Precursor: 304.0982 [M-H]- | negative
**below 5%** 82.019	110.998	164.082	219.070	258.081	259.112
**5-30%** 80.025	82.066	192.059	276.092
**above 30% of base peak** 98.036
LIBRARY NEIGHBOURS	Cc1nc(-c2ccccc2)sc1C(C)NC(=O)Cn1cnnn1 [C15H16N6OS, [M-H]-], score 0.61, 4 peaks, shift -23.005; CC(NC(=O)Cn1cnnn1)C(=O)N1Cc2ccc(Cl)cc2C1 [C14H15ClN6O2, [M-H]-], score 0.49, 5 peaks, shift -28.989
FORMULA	C14H16ClN5O
FRAGMENTS	192.059 C11H11ClN-; 82.066 C5H8N-
GROUPS	amide; benzene ring; aryl chloride
SMILES	n1cn(CC(=O)NC2(c3cccc(Cl)c3)CCCC2)nn1
NAME	N-[1-(3-chlorophenyl)cyclopentyl]-2-(1H-1,2,3,4-tetrazol-1-yl)acetamide
INSTRUMENT	Bruker timsTOF Pro 2
COLLISION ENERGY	40 eV
CCS	170.5
